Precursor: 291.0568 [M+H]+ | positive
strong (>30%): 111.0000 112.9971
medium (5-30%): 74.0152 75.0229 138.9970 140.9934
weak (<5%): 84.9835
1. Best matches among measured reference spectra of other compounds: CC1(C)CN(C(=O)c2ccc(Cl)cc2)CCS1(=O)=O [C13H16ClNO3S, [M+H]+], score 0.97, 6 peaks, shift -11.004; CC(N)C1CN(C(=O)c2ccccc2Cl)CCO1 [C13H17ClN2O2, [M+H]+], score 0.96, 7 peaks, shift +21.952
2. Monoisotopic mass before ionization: 290.0492
3. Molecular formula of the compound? C11H15ClN2O3S
4. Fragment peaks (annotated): 111.0000 C6H4Cl+, 75.0229 C6H3+, 74.0152 C6H2+
5. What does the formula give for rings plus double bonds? 5
6. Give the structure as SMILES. CCS(=O)(=O)NCCNC(=O)c1ccc(Cl)cc1
7. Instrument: Bruker timsTOF Pro 2
8. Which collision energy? 60 eV
9. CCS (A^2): 163.5
